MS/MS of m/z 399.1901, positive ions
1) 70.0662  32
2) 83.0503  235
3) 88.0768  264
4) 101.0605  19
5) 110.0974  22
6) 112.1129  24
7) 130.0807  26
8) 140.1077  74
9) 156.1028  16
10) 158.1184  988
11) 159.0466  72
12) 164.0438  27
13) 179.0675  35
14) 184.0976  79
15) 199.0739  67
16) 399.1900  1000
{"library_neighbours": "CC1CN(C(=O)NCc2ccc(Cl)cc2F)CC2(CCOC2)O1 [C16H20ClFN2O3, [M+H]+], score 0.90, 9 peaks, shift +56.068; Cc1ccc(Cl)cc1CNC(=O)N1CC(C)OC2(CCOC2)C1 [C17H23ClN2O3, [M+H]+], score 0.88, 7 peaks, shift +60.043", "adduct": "[M+H]+", "neutral_mass": "398.1817", "formula": "C20H25F3N2O3", "fragments": "158.1184 C8H16NO2+, 88.0768 C4H10NO+, 83.0503 C5H7O+", "smiles": "CC1CN(C(=O)NC2CC(c3cccc(C(F)(F)F)c3)C2)CC2(CCOC2)O1", "instrument": "Bruker timsTOF Pro 2", "collision_energy": "stepped 20/40/60 eV", "ccs": "202.4"}
